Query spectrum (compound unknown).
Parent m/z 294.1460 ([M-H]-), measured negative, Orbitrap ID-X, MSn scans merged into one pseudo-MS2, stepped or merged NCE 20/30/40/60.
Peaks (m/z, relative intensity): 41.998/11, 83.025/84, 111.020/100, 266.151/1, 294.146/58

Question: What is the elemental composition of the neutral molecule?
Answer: C14H21N3O4
Question: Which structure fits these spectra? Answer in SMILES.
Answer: C1(NC(=O)CCn2cc[nH]c(=O)c2=O)CCCC(OC)C1
